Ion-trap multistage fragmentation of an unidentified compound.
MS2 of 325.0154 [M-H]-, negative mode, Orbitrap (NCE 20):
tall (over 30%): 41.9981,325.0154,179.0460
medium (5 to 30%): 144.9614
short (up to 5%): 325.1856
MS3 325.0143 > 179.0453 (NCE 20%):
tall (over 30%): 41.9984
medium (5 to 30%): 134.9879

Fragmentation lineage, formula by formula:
C14H11Cl2N2O3- -(C6H4Cl2)-> C8H7N2O3-
FORMULA	C14H12Cl2N2O3
SMILES	O=C(NCCNC(=O)c1ccc(Cl)cc1Cl)c1ccco1
NAME	N-(2-{[(2,4-dichlorophenyl)carbonyl]amino}ethyl)furan-2-carboxamide
